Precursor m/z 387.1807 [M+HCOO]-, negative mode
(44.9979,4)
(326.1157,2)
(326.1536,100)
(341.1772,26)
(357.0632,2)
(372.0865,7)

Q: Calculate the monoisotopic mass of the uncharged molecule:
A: 342.1831
Q: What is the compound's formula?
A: C21H26O4
Q: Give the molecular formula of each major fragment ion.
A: 341.1772 C21H25O4-; 326.1536 C20H22O4-; 44.9979 CHO2-
Q: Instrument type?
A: Orbitrap ID-X
Q: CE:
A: NCE 30
